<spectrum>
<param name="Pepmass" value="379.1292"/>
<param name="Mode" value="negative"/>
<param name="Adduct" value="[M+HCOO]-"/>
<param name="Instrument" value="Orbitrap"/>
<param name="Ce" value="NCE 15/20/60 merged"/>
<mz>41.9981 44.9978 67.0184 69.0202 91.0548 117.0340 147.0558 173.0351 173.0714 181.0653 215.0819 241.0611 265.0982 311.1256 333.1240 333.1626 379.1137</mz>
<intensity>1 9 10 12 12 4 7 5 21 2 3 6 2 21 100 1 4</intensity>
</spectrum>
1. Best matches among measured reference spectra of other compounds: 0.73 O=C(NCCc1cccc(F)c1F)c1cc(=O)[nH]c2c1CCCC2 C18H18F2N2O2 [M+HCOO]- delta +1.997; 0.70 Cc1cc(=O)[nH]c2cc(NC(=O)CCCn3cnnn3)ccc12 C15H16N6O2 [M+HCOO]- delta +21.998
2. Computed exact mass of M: 334.1317
3. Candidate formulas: C11H24ClFN2O6 (+0.9 ppm), C20H18N2O3 (-2.2 ppm), C10H19ClF4N6 (+4.2 ppm), C14H23ClN2O5 (+4.3 ppm); 31 CHNOPSFCl formulas within 5 ppm
4. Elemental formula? C20H18N2O3
5. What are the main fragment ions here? 333.1240 C20H17N2O3-, 173.0714 C10H9N2O-, 147.0558 C8H7N2O-, 91.0548 C7H7-, 67.0184 C4H3O-
6. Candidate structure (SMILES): Cc1ccc(NC(=O)c2ccco2)cc1NC(=O)Cc1ccccc1
